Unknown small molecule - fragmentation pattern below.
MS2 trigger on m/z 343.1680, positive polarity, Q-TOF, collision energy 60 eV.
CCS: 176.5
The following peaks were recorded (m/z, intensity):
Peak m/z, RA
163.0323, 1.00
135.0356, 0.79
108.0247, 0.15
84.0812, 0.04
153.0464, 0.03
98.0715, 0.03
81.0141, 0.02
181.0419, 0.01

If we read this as [M+H]+, the neutral should be 343.1680 - 1.0073 = 342.1607 Da.
Mass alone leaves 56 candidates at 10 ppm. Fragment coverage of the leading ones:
C17H19FN6O +0.8 ppm, 100%
C14H20F2N6O2 -2.5 ppm, 100%
C15H24FN4O2P -4.0 ppm, 100%
C16H24ClFN4O -4.5 ppm, 100%
Tie-break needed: C17H19FN6O = C14H20F2N6O2 on fragment coverage. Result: C17H19FN6O (+0.8 ppm, RDBE 11).
Assigned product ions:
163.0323 C8H4FN2O+, loss of C9H16N4
135.0356 C7H4FN2+, loss of C10H16N4O
84.0812 C5H10N+, loss of C12H10FN5O; tetrahydropyridinium (piperidine type)
Explained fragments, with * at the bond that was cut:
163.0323 *C(=O)c1cc(F)cc2[nH]cnc12
135.0356 *c1cc(F)cc2[nH]cnc12
84.0812 *C1CCCN(*)C1
Confirmed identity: 4-[3-(3,5-dimethyl-1H-1,2,4-triazol-1-yl)piperidine-1-carbonyl]-6-fluoro-1H-1,3-benzodiazole, C17H19FN6O, Cc1nc(C)n(C2CCCN(C(=O)c3cc(F)cc4[nH]cnc34)C2)n1
